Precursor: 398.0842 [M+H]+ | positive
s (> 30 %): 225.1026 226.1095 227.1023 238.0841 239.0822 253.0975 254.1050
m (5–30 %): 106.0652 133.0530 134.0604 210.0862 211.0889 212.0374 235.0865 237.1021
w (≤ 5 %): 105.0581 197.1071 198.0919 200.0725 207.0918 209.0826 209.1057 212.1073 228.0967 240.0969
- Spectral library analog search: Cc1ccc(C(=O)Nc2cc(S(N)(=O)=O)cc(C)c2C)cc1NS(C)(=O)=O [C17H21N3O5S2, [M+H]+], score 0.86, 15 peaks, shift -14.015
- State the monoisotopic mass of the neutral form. 397.0766
- Elemental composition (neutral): C16H19N3O5S2
- Tentative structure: Cc1ccc(C(=O)Nc2ccc(C)c(S(N)(=O)=O)c2)cc1NS(C)(=O)=O
- Which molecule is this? 3-methanesulfonamido-4-methyl-N-(4-methyl-3-sulfamoylphenyl)benzamide
- Which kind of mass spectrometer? Bruker timsTOF Pro 2
- Collision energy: 40 eV
- Collision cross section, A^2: 200.6
